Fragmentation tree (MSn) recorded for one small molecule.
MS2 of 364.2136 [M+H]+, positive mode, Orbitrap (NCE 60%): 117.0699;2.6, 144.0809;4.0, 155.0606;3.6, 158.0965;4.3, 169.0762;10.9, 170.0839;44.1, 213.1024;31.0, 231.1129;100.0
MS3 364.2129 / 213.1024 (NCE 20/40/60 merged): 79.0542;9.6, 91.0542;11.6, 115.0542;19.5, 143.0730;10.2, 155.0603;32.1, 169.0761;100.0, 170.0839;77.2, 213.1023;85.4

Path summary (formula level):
C21H26N5O+, minus C8H13N3 gives C13H13N2O+
Top-ranked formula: C21H25N5O. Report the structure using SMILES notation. Cc1cc(C)cc(-n2nc(C(=O)N3CCCCC3c3cn[nH]c3)cc2C)c1.
